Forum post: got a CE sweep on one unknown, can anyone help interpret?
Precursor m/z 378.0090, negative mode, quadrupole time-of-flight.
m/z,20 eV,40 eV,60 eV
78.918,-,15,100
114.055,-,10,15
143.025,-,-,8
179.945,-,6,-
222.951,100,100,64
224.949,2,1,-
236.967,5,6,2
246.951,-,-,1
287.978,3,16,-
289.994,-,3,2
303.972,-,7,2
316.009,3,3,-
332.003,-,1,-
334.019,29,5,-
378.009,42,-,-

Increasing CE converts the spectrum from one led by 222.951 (C8H4BrN2O-) to one led by 78.918 (Br-).
1. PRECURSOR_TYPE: [M-H]-
2. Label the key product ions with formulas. 334.019 C14H13BrN3O2-; 287.978 C12H7BrN3O-; 222.951 C8H4BrN2O-; 114.055 C5H8NO2-; 78.918 Br-
3. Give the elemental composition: C15H14BrN3O4
4. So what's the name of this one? 1-[2-(6-bromo-4-oxo-3,4-dihydroquinazolin-3-yl)acetyl]pyrrolidine-2-carboxylic acid
5. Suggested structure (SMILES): O=C(O)C1CCCN1C(=O)Cn1cnc2ccc(Br)cc2c1=O
